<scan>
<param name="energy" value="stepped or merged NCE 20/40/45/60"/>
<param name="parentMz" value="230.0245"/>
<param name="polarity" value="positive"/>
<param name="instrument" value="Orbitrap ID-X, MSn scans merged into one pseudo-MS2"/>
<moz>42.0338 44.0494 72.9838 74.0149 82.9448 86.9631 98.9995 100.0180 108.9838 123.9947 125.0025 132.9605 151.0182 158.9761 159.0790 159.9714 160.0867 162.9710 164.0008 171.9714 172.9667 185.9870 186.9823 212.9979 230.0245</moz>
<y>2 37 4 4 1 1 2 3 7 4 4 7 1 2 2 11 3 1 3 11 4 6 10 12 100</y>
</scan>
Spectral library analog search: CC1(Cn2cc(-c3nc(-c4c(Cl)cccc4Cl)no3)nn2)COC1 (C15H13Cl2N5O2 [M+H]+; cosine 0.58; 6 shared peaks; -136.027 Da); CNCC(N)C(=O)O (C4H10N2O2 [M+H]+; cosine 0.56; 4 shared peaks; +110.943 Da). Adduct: [M+H]+. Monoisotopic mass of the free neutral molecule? 229.0174. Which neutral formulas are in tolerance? C10H6F3NS (-0.4 ppm), C9H9Cl2N3 (-0.6 ppm), C5H12NO5PS (-0.7 ppm), C5H10ClFN3O2P (-4.8 ppm); 11 CHNOPSFCl formulas within 5 ppm. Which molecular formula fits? C9H9Cl2N3. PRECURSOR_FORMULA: C9H10Cl2N3+. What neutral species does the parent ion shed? H3N (ammonia) to 212.9979. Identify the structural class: Benzene and substituted derivatives / Halobenzenes. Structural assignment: Clc1cccc(Cl)c1NC1=NCCN1. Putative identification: clonidine.
